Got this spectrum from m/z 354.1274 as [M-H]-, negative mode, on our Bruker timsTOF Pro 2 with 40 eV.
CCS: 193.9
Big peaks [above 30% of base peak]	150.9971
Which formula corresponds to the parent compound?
C19H21N3O2S
Fragment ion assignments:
150.9971 C6H3N2OS-
Which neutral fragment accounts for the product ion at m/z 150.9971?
C13H17NO
Which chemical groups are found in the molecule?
urea; benzene ring; thiazole
What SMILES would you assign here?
C12(CCC1)CN(C(=O)Nc1nc3c(s1)COCC3)Cc1ccccc12
